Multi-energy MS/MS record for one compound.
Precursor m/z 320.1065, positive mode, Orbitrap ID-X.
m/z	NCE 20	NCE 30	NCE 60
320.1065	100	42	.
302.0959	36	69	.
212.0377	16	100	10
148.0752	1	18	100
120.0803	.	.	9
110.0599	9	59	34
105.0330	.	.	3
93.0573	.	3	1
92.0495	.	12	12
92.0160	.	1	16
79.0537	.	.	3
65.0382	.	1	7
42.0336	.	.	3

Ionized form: [M+H]+. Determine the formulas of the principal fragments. 302.0959 C15H16N3O2S+, 212.0377 C9H10NO3S+, 92.0495 C6H6N+, 92.0160 C2H6NOS+. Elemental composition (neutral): C15H17N3O3S. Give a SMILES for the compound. CN(C)S(=O)(=O)c1ccc(C(=O)NCc2ccccn2)cc1.
